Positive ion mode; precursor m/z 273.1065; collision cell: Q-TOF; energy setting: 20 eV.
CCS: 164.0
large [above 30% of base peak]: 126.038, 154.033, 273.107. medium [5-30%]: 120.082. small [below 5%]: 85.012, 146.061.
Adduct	[M+H]+
Formula	C15H16N2OS
Fragments	154.033 C7H8NOS+; 126.038 C6H8NS+; 120.082 C8H10N+
Name	1-(2,3-dihydro-1H-indol-1-yl)-2-(2,5-dimethyl-1,3-thiazol-4-yl)ethan-1-one
Smiles	Cc1nc(CC(=O)N2CCc3ccccc32)c(C)s1
